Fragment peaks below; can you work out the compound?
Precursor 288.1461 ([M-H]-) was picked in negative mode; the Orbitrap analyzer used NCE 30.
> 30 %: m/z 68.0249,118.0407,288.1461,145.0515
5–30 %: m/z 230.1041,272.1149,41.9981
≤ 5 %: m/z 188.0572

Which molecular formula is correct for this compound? C14H19N5O2
Anyone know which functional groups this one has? amide, alcohol, pyridine
Give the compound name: N-(3-hydroxy-2,3-dimethylbutan-2-yl)-6-(1H-1,2,4-triazol-1-yl)pyridine-3-carboxamide
Can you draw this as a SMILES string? CC(C)(O)C(C)(C)NC(=O)c1ccc(-n2cncn2)nc1
